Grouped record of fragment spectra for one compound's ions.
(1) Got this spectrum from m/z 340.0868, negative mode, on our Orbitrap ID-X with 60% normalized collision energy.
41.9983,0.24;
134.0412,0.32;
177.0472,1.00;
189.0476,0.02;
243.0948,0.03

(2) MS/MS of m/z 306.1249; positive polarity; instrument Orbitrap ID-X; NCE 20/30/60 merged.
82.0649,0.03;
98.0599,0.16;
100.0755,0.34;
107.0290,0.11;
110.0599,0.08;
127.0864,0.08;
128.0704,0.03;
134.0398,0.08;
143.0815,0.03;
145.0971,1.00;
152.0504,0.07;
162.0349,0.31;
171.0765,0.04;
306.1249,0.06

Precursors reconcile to 305.1174 from 340.0868 as [M+Cl]-, 305.1176 from 306.1249 as [M+H]+.
1. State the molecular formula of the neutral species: C15H16FN3O3
2. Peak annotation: from the [M+H]+ precursor, 162.0349 C9H5FNO+, 145.0971 C6H13N2O2+, 134.0398 C8H5FN+, 100.0755 C5H10NO+, 98.0599 C5H8NO+
3. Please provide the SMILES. NC(=O)C1(O)CCN(C(=O)c2cc3c(F)cccc3[nH]2)CC1
